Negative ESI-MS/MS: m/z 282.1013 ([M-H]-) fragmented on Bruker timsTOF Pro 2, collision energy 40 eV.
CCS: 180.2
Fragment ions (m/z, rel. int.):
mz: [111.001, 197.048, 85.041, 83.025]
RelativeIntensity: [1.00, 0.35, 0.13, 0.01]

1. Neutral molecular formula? C13H18ClN3O2
2. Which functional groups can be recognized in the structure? amide, urea, benzene ring, aryl chloride
3. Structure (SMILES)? CC(C)NC(=O)NCCNC(=O)c1ccc(Cl)cc1
4. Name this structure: 4-chloro-N-(2-{[(propan-2-yl)carbamoyl]amino}ethyl)benzamide
